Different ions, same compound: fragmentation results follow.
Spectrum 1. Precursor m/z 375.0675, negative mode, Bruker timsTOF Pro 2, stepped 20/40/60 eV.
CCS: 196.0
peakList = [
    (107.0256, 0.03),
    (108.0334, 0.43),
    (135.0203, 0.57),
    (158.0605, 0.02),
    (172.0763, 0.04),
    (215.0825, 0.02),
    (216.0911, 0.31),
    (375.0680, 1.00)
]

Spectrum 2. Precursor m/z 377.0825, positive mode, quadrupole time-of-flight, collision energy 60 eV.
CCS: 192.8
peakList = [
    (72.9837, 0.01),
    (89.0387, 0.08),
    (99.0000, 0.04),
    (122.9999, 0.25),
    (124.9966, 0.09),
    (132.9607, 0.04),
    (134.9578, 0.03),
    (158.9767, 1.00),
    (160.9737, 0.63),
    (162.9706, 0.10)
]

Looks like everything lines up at 376.0748 from 375.0675 as [M-H]-; 376.0752 from 377.0825 as [M+H]+ neutral.
FORMULA	C19H18Cl2N2O2
FRAGMENTS	from the [M+H]+ precursor, 158.9767 C7H5Cl2+; 122.9999 C7H4Cl+; 89.0387 C7H5+
SMILES	O=C(CC1C=CCC1)Nc1ccc(=O)n(Cc2ccc(Cl)c(Cl)c2)c1
NAME	2-(cyclopent-2-en-1-yl)-N-{1-[(3,4-dichlorophenyl)methyl]-6-oxo-1,6-dihydropyridin-3-yl}acetamide
